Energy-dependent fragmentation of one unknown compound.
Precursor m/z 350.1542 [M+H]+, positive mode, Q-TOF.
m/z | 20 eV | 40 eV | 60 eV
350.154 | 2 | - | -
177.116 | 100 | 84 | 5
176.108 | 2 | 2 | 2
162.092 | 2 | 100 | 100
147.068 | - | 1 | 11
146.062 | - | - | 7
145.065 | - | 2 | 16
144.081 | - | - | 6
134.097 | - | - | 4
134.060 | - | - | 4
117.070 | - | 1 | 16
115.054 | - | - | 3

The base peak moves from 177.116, C11H15NO+, at the lowest energy to 162.092, C10H12NO+, at the highest.
FRAGMENTS	177.116 C11H15NO+; 162.092 C10H12NO+; 147.068 C9H9NO+; 145.065 C10H9O+; 117.070 C9H9+
FORMULA	C17H23N3O3S
SMILES	COc1ccc(C)c2c1N(S(=O)(=O)c1cn(C(C)C)cn1)CCC2
